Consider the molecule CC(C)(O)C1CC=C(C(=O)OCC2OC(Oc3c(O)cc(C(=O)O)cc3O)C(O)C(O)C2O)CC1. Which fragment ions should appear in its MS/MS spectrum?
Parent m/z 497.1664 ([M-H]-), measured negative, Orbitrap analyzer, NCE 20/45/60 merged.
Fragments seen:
- 59.0135 13% C2H3O2-
- 71.0135 7% C3H3O2-
- 95.0136 4% C5H3O2-
- 107.0137 8% C6H3O2-
- 123.0086 48% C6H3O3-
- 124.0164 9% C6H4O3-
- 125.0242 49% C6H5O3-
- 139.0763 16% C8H11O2-
- 141.0191 9% C6H5O4-
- 151.0034 46% C7H3O4-
- 167.0709 12% C9H11O3-
- 168.0062 7% C7H4O5-
- 169.0139 100% C7H5O5-
- 183.1022 14% C10H15O3-
- 197.1176 6% C11H17O3-
- 211.0240 18% C9H7O6-
- 225.1124 5% C12H17O4-
- 253.0342 4% C11H9O7-
- 313.0547 5% C13H13O9-
- 497.1639 41% C23H29O12-
